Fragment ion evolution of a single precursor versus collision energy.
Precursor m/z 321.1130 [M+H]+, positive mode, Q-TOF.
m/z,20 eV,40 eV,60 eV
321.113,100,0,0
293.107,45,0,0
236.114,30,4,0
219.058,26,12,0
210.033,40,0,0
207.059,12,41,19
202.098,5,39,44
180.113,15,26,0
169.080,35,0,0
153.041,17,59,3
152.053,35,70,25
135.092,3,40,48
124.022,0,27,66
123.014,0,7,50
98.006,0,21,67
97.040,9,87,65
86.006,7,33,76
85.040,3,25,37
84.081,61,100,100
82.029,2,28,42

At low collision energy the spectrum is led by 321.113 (C13H17N6O2S+); at high energy, 84.081 (C5H10N+) takes over.
- Which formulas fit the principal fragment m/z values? 236.114 C10H14N5O2+, 169.080 C8H13N2S+, 153.041 C5H5N4O2+, 152.053 C8H10NS+, 124.022 C6H6NS+, 123.014 C6H5NS+, 98.006 C4H4NS+, 86.006 C3H4NS+
- Provide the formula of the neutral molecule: C13H16N6O2S
- Any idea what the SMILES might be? NC(=O)Cn1cc(C(=O)N2CCCCC2c2nccs2)nn1
